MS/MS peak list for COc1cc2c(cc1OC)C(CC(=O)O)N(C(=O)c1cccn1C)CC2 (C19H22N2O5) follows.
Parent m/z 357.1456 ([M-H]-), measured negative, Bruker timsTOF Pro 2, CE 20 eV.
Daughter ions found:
313.1562/1.000 "C18H21N2O3-"; 357.1458/0.520 "C19H21N2O5-"; 162.0687/0.215 "C10H10O2-"; 177.0928/0.124 "C11H13O2-"; 123.0562/0.024 "C6H7N2O-";
298.1319/0.021 "C17H18N2O3-"; 80.0499/0.020 "C5H6N-"
CCS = 195.0
